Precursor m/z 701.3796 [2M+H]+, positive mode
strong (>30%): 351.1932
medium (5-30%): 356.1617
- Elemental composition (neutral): C19H22N6O
- Major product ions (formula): 351.1932 C19H23N6O+
- Which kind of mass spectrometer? Bruker timsTOF Pro 2
- Which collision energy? 20 eV
- Collision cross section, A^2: 253.9
